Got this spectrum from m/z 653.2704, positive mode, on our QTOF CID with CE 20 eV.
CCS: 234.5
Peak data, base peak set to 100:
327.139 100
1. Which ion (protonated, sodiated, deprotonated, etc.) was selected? [2M+H]+
2. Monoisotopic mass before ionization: 326.1314
3. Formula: C16H18N6S
4. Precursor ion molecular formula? C32H37N12S2+
5. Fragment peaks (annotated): 327.139 C16H19N6S+
